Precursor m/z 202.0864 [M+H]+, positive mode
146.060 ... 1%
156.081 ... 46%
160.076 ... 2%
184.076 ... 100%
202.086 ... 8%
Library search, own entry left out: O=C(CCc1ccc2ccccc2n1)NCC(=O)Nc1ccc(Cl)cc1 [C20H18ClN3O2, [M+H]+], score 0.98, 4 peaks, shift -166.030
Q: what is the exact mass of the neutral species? 201.0790
Identify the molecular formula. C12H11NO2
Looking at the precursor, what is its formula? C12H12NO2+
Annotate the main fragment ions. 184.076 C12H10NO+, 156.081 C11H10N+
Identify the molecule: 2-quinolinepropanoic acid
Identify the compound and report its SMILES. O=C(O)CCc1ccc2ccccc2n1
MS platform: Orbitrap ID-X
CE: 30% (normalized)
